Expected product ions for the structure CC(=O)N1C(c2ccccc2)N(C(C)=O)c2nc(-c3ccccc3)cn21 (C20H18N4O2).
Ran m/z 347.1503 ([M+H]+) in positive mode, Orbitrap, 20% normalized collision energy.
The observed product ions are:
m/z (Th)   I          ion
305.140    100        C18H17N4O+
287.130    44         C18H15N4+
201.090    37
106.065    12         C7H8N+
143.060    11         C9H7N2+
246.103    9          C16H12N3+
263.129    9          C16H15N4+
158.071    6          C9H8N3+
159.080    5
184.087    3          C11H10N3+
